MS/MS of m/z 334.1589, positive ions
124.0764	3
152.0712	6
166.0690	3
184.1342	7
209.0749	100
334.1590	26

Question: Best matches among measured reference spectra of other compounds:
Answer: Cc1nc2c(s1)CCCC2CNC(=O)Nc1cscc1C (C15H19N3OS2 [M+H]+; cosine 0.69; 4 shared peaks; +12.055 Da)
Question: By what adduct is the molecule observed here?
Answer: [M+H]+
Question: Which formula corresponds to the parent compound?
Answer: C17H23N3O2S
Question: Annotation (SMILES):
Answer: Cc1cnc(C2CCN(C(=O)c3oc(C(C)C)nc3C)CC2)s1
Question: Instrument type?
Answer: Bruker timsTOF Pro 2
Question: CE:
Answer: 20 eV
Question: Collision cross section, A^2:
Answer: 181.5
